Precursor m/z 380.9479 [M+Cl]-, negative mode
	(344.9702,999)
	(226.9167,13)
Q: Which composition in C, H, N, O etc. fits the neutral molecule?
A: C15H11BrN2OS
Q: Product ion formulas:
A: 344.9702 C15H10BrN2OS-
Q: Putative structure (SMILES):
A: N#Cc1ccc(NC(=O)CSc2ccc(Br)cc2)cc1
Q: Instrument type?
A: Orbitrap ID-X
Q: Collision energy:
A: NCE 15%
